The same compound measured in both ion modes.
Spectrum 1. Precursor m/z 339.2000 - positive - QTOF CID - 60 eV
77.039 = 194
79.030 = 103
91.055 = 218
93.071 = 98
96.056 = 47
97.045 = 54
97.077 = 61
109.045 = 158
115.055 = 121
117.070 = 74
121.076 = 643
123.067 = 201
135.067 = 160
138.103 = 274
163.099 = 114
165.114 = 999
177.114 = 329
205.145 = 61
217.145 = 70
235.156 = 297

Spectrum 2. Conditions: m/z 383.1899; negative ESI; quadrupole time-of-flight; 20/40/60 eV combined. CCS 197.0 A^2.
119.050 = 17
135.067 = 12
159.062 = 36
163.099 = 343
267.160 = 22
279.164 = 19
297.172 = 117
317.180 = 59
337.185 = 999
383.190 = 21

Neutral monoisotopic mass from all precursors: 338.1927 from 339.2000 as [M+H]+, 338.1917 from 383.1899 as [M+HCOO]-.
Q: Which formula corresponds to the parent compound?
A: C17H24F2N4O
Q: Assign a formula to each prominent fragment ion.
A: from the [M+H]+ precursor, 235.156 C12H19N4O+, 138.103 C7H12N3+, 135.067 C6H7N4+, 123.067 C5H7N4+, 91.055 C7H7+
Q: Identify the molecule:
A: [6,6-difluoro-2-({[6-(pyrrolidin-1-yl)pyrimidin-4-yl]amino}methyl)spiro[3.3]heptan-2-yl]methanol
Q: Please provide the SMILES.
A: OCC1(CNc2cc(N3CCCC3)ncn2)CC2(CC(F)(F)C2)C1
